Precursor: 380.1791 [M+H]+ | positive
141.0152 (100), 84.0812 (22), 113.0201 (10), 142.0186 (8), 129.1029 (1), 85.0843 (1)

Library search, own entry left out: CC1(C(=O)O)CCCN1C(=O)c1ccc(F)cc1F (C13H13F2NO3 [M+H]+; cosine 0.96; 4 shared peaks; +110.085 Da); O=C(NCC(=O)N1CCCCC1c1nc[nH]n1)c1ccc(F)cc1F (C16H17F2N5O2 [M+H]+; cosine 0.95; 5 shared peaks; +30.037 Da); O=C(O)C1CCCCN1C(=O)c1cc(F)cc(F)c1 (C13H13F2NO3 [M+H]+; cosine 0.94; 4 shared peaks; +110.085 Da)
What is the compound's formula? C19H23F2N3O3
Formula, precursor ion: C19H24F2N3O3+
Interpret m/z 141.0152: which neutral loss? C12H21N3O2
Structure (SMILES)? O=C(NC1CCCCNC1=O)C1CCN(C(=O)c2ccc(F)cc2F)CC1
Which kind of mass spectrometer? Bruker timsTOF Pro 2
Which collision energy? 60 eV
Collision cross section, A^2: 182.9
